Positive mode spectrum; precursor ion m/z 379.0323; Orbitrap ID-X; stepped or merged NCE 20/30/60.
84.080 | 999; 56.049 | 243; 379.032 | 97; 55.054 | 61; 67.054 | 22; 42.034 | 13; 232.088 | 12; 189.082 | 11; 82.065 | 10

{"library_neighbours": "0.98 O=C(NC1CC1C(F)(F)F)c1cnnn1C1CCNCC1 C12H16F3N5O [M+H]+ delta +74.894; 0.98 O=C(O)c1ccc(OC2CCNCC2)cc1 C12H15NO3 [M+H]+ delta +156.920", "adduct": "[M+H]+", "formula": "C13H19BrN2O4S", "precursor_ion": "C13H20BrN2O4S+", "fragments": "84.080 C5H10N+; 56.049 C3H6N+; 55.054 C4H7+", "smiles": "C1CCC(NS(=O)(=O)c2cc(OC)c(Br)cc2OC)CN1"}
